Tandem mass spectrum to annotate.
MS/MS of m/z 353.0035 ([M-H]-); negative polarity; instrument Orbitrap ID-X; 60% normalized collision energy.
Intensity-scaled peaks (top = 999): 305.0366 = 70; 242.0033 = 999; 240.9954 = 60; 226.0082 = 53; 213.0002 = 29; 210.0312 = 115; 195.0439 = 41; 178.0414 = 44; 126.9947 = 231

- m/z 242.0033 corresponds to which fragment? C13H6O3S-
- Precursor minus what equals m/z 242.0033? C6H4Cl
- Best-fit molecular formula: C19H11ClO3S
- Unsaturation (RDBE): 14
- Structure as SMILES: O=C1C([S+]([O-])c2ccc(Cl)cc2)=C(O)c2cccc3cccc1c23
